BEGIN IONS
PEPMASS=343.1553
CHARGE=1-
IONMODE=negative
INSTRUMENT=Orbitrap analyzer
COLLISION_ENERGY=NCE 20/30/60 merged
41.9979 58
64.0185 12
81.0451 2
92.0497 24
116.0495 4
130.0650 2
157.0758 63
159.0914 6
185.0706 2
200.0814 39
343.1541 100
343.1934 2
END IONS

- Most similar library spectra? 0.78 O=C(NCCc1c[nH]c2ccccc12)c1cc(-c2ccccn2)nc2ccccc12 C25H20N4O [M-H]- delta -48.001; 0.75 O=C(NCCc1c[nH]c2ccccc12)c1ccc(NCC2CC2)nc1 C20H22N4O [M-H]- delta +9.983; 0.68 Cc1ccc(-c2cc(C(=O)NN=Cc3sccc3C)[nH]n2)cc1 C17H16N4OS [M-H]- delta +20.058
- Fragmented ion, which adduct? [M-H]-
- Neutral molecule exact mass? 344.1637
- What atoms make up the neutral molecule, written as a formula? C21H20N4O
- Which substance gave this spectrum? N-[2-(1H-indol-3-yl)ethyl]-4-methyl-1-phenyl-1H-pyrazole-5-carboxamide
- Enter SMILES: Cc1cnn(-c2ccccc2)c1C(=O)NCCc1c[nH]c2ccccc12
